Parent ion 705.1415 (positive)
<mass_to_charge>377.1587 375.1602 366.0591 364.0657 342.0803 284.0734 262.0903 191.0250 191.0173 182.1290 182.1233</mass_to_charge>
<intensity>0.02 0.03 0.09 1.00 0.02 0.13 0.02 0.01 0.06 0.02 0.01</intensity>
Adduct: [2M+Na]+
Formula: C15H19NO4S2
Precursor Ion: C30H38N2NaO8S4+
Fragments: 364.0657 C15H19NNaO4S2+
Groups: amide; sulfone; furan; thiophene
Smiles: c1(-c2ccc(C)o2)ccc(C(=O)NCC(C)(C)S(C)(=O)=O)s1
Instrument: Bruker timsTOF Pro 2
Collision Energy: 20/40/60 eV combined
Ccs: 254.9
